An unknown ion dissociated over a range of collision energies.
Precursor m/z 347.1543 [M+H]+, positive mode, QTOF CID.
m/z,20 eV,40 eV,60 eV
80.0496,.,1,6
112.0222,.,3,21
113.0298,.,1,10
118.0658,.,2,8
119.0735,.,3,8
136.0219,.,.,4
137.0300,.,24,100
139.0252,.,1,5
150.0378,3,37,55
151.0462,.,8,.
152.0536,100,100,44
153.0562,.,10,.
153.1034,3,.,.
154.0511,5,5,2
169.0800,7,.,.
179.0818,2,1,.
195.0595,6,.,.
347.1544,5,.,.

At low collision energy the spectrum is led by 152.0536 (C8H10NS+); at high energy, 137.0300 (C7H7NS+) takes over.
Fragments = 152.0536 C8H10NS+; 150.0378 C8H8NS+; 137.0300 C7H7NS+; 113.0298 C5H7NS+; 112.0222 C5H6NS+
Formula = C17H22N4O2S
Smiles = CCOc1cc(CNC(=O)NC(c2nc(C)cs2)C2CC2)ccn1
